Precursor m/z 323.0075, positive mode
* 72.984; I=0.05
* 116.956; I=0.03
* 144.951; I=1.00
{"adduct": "[M+H]+", "candidate_formulas": "C14H11ClN2OS2 (+0.3 ppm), C15H6F3O3P (-1.4 ppm), C9H4Cl2N10 (+1.5 ppm), C12H7F4O4P (-4.9 ppm); 48 CHNOPSFCl formulas within 5 ppm", "formula": "C14H11ClN2OS2", "fragments": "144.951 C5H2ClOS+", "rdbe": "10", "groups": "amide, benzene ring, thiophene, thiazole, aryl chloride", "smiles": "CCc1cccc2sc(NC(=O)c3ccc(Cl)s3)nc12", "instrument": "Orbitrap ID-X", "collision_energy": "NCE 60"}
